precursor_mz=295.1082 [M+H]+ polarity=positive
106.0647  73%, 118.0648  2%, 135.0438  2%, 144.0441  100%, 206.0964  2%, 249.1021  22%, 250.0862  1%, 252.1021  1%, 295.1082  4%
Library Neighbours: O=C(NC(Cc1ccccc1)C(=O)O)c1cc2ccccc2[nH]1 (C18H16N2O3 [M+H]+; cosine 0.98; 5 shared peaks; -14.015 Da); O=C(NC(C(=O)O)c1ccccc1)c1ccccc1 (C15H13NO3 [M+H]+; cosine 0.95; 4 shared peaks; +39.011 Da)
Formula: C17H14N2O3
Fragments: 249.1021 C16H13N2O+, 144.0441 C9H6NO+, 106.0647 C7H8N+
Smiles: O=C(NC(C(=O)O)c1ccccc1)c1cc2ccccc2[nH]1
Instrument: Orbitrap ID-X
Collision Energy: NCE 15%
